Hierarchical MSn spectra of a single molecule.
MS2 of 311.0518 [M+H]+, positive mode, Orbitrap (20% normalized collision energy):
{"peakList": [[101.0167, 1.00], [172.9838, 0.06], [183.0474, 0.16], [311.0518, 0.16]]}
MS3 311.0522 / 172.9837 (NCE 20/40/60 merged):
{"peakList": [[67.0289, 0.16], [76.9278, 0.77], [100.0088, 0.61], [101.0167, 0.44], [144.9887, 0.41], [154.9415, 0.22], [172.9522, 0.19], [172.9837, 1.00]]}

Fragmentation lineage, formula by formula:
C13H15N2O3S2+, minus C8H10O2 gives C5H5N2OS2+
Formula	C13H14N2O3S2
Smiles	COc1cccc(SCC(=O)Nc2nccs2)c1OC
